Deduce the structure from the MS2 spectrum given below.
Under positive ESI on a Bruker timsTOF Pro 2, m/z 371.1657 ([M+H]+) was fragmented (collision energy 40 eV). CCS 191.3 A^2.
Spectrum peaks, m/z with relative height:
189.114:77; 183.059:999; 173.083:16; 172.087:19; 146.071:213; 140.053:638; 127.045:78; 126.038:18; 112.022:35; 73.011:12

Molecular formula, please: C18H22N6OS. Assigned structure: Cc1cnc(C(C)CNC(=O)N2CCN(c3ncccc3C#N)CC2)s1.
